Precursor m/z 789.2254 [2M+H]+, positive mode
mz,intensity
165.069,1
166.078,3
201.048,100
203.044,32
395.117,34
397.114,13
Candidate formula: C22H19ClN2O3. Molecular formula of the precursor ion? C44H39Cl2N4O6+. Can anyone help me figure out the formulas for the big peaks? 201.048 C13H10Cl+. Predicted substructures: amide; benzene ring; aryl chloride. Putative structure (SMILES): c1ccccc1C(NC(=O)COc1ccc(C(N)=O)cc1)c1ccc(Cl)cc1. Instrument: Bruker timsTOF Pro 2. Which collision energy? stepped 20/40/60 eV. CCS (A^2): 278.9.
